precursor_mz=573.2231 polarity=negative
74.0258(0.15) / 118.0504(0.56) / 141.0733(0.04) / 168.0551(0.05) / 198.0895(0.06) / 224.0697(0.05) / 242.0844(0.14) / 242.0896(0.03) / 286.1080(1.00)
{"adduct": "[2M-H]-", "formula": "C16H17NO4", "fragments": "286.1080 C16H16NO4-, 242.0844 C14H12NO3-, 224.0697 C14H10NO2-, 118.0504 C4H8NO3-, 74.0258 C2H4NO2-", "diagnostic_ions": "74.0258 = glycinate", "smiles": "CC(O)C(NC(=O)Cc1cccc2ccccc12)C(=O)O", "name": "3-hydroxy-2-[2-(naphthalen-1-yl)acetamido]butanoic acid", "instrument": "Bruker timsTOF Pro 2", "collision_energy": "20/40/60 eV combined", "ccs": "230.0"}
